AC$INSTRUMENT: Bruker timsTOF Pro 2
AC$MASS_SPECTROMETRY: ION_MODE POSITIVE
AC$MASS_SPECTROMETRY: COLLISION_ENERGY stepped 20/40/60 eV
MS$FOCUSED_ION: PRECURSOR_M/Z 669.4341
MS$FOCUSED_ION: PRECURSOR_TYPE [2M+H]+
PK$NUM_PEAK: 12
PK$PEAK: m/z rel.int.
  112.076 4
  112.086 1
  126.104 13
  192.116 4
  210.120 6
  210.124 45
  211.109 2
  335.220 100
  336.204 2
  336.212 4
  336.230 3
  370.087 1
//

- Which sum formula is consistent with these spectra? C16H26N6O2
- Fragmentation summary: 335.220 C16H27N6O2+; 210.124 C10H16N3O2+; 126.104 C6H12N3+
- What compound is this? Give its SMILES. CCCn1c(C)nnc1CN1CCCC(O)(Cc2nc(C)no2)C1
- Compound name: 3-[(3-methyl-1,2,4-oxadiazol-5-yl)methyl]-1-[(5-methyl-4-propyl-4H-1,2,4-triazol-3-yl)methyl]piperidin-3-ol
